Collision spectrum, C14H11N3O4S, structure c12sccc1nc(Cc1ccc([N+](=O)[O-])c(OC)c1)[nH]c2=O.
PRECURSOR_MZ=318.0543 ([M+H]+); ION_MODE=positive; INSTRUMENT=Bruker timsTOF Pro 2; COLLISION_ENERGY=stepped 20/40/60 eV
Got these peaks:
Mz <- c(318.054, 271.054, 242.050, 243.057, 241.043, 165.012, 135.001, 91.054, 126.001, 138.001, 119.049, 135.986, 226.032, 273.052, 124.993, 98.006, 132.045, 214.032, 117.058, 227.031)
ab <- c(1.00, 0.56, 0.23, 0.21, 0.17, 0.13, 0.13, 0.10, 0.08, 0.08, 0.07, 0.06, 0.05, 0.04, 0.04, 0.04, 0.02, 0.02, 0.02, 0.02)
assignment <- c("C14H12N3O4S+", "C14H11N2O2S+", NA, "C13H11N2OS+", "C13H9N2OS+", "C7H5N2OS+", "C6H3N2S+", "C7H7+", NA, NA, "C8H7O+", "C6H2NOS+", "C13H8NOS+", NA, NA, NA, "C8H6NO+", NA, NA, NA)
Ion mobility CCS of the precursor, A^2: 174.6
